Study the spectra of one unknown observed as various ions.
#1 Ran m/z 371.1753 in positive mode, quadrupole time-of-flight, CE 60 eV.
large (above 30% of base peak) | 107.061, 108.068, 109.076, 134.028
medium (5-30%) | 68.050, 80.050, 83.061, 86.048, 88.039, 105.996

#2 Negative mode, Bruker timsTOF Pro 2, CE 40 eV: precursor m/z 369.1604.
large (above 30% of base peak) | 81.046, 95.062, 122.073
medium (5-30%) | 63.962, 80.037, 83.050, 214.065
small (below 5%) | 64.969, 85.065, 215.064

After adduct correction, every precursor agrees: 370.1680 from 371.1753 as [M+H]+; 370.1677 from 369.1604 as [M-H]-.
Q: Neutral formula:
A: C16H26N4O4S
Q: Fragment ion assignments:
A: from the [M-H]- precursor, 214.065 C8H12N3O2S-; 122.073 C6H8N3-; 95.062 C5H7N2-; 81.046 C4H5N2-; 63.962 O2S-
Q: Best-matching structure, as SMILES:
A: C(=O)(NCCOC1CCCC1)N1CCS(=O)(=O)CC1c1cnn(C)c1
